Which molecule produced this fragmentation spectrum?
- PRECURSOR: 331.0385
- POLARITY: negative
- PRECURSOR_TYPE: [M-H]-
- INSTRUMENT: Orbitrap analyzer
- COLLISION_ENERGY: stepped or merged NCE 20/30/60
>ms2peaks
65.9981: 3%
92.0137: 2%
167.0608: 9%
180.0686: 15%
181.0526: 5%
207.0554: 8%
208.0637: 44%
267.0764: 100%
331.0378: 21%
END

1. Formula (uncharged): C15H12N2O5S
2. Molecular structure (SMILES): COC(=O)C(C#N)=Cc1ccc(-c2ccc(S(N)(=O)=O)cc2)o1
